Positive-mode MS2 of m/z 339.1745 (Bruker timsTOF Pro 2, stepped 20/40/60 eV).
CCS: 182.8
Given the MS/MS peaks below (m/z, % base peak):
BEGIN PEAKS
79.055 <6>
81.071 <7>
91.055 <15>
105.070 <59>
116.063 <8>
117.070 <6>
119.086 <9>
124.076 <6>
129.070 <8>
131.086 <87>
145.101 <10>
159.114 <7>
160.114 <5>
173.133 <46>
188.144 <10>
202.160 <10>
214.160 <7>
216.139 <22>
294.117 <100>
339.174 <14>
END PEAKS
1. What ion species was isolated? [M+H]+
2. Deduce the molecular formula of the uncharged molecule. C17H26N2O3S
3. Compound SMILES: CN(C)S(=O)(=O)CC(=O)N1CCC(c2ccc(C)cc2)C1CC
